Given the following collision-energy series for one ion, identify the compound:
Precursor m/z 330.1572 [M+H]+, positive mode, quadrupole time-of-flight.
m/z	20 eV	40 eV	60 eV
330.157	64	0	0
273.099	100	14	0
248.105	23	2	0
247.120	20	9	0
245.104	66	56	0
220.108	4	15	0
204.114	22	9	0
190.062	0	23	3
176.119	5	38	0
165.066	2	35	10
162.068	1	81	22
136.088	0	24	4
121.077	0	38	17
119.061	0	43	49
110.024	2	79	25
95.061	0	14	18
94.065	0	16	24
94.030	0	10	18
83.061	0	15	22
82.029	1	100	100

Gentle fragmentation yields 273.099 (C13H13N4O3+) as the main ion, while stronger fragmentation makes 82.029 (C4H4NO+) the main ion.
FRAGMENTS: 273.099 C13H13N4O3+, 248.105 C12H14N3O3+, 247.120 C12H15N4O2+, 245.104 C12H13N4O2+, 220.108 C11H14N3O2+, 204.114 C11H14N3O+, 190.062 C9H8N3O2+, 176.119 C10H14N3+
FORMULA: C16H19N5O3
SMILES: Cc1cc(C(=O)NC2CC(=O)N(C3CC3)C2c2ccnn2C)on1
